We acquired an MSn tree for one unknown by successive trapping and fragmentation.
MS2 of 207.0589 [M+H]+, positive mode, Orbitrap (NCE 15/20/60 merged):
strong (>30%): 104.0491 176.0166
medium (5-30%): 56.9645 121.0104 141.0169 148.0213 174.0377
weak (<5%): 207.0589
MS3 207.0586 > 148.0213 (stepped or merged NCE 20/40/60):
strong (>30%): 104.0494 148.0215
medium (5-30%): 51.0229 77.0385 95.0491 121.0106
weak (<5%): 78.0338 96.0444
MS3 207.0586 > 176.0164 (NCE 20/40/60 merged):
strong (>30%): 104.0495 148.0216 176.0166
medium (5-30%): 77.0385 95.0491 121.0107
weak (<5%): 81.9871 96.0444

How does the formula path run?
C10H11N2OS+ -(C2H5NO)-> C8H6NS+
C10H11N2OS+ -(CH5N)-> C9H6NOS+
Formula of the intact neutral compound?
C10H10N2OS
2D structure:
CNC(=O)c1sccc1-n1cccc1
